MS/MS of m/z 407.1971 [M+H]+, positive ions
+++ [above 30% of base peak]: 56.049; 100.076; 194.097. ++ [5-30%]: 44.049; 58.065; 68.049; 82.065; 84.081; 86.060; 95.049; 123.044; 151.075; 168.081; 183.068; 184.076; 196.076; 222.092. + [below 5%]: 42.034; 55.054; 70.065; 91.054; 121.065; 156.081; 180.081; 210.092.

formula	C24H26N2O4
class	Indoles and derivatives / Carbazoles
groups	alcohol; methoxy; secondary amine; benzene ring; indole
smiles	COc1ccccc1OCCNCC(O)COc1cccc2[nH]c3ccccc3c12
name	carvedilol
instrument	Orbitrap ID-X
collision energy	NCE 60
